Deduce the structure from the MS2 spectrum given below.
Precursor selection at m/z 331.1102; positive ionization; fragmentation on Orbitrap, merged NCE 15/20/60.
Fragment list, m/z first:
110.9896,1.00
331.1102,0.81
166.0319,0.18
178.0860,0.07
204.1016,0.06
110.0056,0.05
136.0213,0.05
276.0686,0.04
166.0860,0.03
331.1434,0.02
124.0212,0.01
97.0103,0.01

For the [M+H]+ case the neutral comes to 331.1102 - 1.0073 = 330.1029 Da.
Candidates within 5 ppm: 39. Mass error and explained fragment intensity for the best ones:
C12H19ClN6OS -0.1 ppm, 95%
C11H19N6O2PS +0.4 ppm, 97%
C10H15FN8O2S +2.0 ppm, 97%
C17H18N2O3S -2.7 ppm, 100%
Fragment-based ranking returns C17H18N2O3S; error = -2.7 ppm, RDBE = 10.
Peak-by-peak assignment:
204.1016 C12H14NO2+, loss of C5H5NOS
178.0860 C10H12NO2+, loss of C7H7NOS
166.0860 C9H12NO2+, loss of C8H7NOS
166.0319 C8H8NOS+, loss of C9H11NO2
136.0213 C7H6NS+, loss of C10H13NO3
110.9896 C5H3OS+, loss of C12H16N2O2
110.0056 C5H4NS+, loss of C12H15NO3
What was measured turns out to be Cc1cc(OC2CN(C(=O)c3ccsc3)C2)cc(=O)n1C1CC1, i.e. C17H18N2O3S.
